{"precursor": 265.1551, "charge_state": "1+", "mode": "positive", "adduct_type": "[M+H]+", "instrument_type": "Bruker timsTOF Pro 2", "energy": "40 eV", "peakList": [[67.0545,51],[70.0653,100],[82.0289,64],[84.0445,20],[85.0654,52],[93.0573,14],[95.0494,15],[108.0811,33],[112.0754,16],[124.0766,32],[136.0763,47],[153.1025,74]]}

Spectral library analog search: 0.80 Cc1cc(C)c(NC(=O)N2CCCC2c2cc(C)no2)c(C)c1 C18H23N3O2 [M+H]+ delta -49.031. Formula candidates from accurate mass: C7H20N8OS (-1.0 ppm), C14H20N2O3 (+1.6 ppm), C11H21FN2O4 (-2.7 ppm), C9H21ClN6O (+4.9 ppm), C13H25ClO3 (-5.3 ppm); 12 CHNOPSFCl formulas within 10 ppm. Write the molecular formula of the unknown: C14H20N2O3. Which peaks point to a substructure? 70.0653 = pyrrolinium (proline/pyrrolidine immonium). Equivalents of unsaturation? 6. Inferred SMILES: Cc1cc(C2CCCN2C(=O)C2CCCOC2)on1.
